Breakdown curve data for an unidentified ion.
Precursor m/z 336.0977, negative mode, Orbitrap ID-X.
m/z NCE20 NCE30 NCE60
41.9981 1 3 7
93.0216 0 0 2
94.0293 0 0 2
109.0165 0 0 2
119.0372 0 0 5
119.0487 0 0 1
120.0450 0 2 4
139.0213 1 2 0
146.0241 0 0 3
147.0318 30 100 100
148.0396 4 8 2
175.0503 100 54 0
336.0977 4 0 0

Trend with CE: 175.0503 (C9H7N2O2-) dominant early, 147.0318 (C8H5NO2-) dominant late.
Adduct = [M-H]-
Fragments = 175.0503 C9H7N2O2-; 147.0318 C8H5NO2-
Formula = C18H15N3O4
Smiles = CC(=O)c1cccc(NC(=O)Cn2nc(-c3ccco3)ccc2=O)c1
